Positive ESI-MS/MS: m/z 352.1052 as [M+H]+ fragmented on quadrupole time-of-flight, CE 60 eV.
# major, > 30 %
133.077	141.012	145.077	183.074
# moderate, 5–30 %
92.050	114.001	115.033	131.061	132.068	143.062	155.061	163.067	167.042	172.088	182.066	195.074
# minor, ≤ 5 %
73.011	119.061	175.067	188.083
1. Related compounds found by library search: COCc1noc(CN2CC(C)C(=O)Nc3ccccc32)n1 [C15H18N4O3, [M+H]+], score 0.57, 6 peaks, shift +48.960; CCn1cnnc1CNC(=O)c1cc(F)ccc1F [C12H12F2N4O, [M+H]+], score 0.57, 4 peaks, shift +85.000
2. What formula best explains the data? C15H15F2N5OS
3. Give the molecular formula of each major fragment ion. 195.074 C10H9F2N2+; 183.074 C9H9F2N2+; 167.042 C8H5F2N2+; 141.012 C5H5N2OS+
4. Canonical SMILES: Cc1csc(NC(=O)NCCc2nc3ccccc3n2C(F)F)n1
5. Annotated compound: 1-{2-[1-(difluoromethyl)-1H-1,3-benzodiazol-2-yl]ethyl}-3-(4-methyl-1,3-thiazol-2-yl)urea
